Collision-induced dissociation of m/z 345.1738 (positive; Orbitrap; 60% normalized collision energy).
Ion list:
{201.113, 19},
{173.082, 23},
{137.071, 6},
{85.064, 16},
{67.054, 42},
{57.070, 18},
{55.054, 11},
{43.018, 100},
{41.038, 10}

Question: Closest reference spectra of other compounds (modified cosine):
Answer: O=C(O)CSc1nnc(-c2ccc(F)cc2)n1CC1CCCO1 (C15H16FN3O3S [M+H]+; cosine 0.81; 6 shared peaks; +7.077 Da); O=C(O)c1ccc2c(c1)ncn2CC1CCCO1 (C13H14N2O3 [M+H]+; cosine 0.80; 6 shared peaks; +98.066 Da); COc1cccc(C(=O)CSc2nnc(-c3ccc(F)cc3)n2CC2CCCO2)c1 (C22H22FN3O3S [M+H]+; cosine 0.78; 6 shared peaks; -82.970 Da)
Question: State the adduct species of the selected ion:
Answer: [M+H]+
Question: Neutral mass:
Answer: 344.1671
Question: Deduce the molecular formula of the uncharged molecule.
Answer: C18H24N4OS
Question: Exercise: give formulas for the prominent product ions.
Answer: 173.082 C9H9N4+, 67.054 C5H7+, 43.018 C2H3O+
Question: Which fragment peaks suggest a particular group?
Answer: 57.070 = butyl cation
Question: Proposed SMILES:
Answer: CC1CN(c2nnc(-c3ccccc3)n2CC2CCCO2)CCS1
